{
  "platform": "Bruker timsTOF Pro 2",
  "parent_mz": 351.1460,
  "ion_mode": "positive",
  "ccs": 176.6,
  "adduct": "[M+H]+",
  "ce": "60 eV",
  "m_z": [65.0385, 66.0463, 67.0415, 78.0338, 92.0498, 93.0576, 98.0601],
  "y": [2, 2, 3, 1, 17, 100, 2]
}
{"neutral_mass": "350.1379", "precursor_ion": "C19H19N4O3+", "fragments": "93.0576 C6H7N+, 92.0498 C6H6N+", "formula": "C19H18N4O3", "rdbe": "13", "groups": "lactam; benzene ring; pyridine", "name": "4-(3-{3-[(pyridin-3-yl)methoxy]phenyl}-1,2,4-oxadiazol-5-yl)piperidin-2-one", "smiles": "O=C1CC(c2nc(-c3cccc(OCc4cccnc4)c3)no2)CCN1"}
